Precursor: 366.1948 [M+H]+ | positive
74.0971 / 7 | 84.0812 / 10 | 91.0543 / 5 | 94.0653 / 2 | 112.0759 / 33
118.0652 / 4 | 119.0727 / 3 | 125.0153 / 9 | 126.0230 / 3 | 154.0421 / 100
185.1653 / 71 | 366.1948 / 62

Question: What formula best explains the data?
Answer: C19H28ClN3O2
Question: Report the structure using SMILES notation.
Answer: Cc1cc(Cl)ccc1NCC(=O)N1CCC(C(=O)N(C)C(C)C)CC1
Question: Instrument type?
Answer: Bruker timsTOF Pro 2
Question: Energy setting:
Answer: 20/40/60 eV combined
Question: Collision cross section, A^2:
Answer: 187.7
